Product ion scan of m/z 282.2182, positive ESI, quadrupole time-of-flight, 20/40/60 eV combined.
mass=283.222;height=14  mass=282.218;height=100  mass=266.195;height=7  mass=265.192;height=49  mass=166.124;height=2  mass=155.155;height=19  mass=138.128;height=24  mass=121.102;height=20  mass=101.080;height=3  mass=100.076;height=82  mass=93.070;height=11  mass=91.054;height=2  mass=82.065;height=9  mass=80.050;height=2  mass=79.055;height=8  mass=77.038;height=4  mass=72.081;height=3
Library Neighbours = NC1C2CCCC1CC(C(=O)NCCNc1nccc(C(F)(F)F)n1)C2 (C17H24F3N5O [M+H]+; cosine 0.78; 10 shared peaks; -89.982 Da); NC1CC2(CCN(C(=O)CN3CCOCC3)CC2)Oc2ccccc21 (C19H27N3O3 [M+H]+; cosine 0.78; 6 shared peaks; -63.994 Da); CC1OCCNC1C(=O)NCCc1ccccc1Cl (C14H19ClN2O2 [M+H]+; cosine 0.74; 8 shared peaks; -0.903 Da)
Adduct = [M+H]+
Candidate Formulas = C8H27N9S (-0.3 ppm), C15H27N3O2 (+2.1 ppm), C10H28ClN7 (+5.2 ppm), C8H24FN9O (+7.6 ppm); 5 CHNOPSFCl formulas within 10 ppm
Formula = C15H27N3O2
Neutral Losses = H3N (ammonia) to 265.192
Groups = amide; primary amine; secondary amine; morpholine
Smiles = CC1OCCNC1C(=O)NC1C2CCCC1CC(N)C2
